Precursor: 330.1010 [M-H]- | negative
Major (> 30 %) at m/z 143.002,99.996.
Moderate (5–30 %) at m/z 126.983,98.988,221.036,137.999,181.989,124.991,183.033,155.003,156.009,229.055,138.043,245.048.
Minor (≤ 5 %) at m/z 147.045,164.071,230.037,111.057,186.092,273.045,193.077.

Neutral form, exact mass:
331.1088
Possible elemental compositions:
C17H18ClN3O2 (-1.4 ppm), C10H15ClFN9O (+3.2 ppm), C12H20F3NO4S (+5.3 ppm), C10H17N7O4S (+6.1 ppm); 56 CHNOPSFCl formulas within 10 ppm
Formula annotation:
C17H18ClN3O2
What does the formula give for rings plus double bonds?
10
Canonical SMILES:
O=C(NC(Cc1ccccc1)C(=O)NC1CC1)c1cc(Cl)c[nH]1
Instrument:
Bruker timsTOF Pro 2
Energy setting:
40 eV
Collision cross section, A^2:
181.4
